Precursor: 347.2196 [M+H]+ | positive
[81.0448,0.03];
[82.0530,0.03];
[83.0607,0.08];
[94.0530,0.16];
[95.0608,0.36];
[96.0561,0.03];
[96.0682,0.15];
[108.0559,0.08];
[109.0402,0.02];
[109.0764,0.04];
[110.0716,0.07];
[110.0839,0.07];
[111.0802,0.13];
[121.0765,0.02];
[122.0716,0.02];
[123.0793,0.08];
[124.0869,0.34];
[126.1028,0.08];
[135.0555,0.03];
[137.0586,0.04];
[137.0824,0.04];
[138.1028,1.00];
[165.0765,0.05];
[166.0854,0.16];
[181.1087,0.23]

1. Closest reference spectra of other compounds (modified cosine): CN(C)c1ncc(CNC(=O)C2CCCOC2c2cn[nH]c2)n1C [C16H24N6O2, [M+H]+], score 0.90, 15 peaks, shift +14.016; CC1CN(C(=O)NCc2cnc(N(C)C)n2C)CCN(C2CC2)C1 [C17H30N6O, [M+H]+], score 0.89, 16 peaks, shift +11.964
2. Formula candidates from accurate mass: C17H26N6O2 (+1.7 ppm), C17H34N2OS2 (+3.1 ppm), C16H31ClN4O2 (-3.6 ppm), C22H28F2O (+4.3 ppm); 29 CHNOPSFCl formulas within 10 ppm
3. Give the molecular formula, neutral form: C17H26N6O2
4. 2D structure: CN(C)c1ncc(CNC(=O)C2CCCOC2c2cnn(C)c2)n1C
5. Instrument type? Bruker timsTOF Pro 2
6. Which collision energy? 60 eV
7. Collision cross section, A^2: 178.9
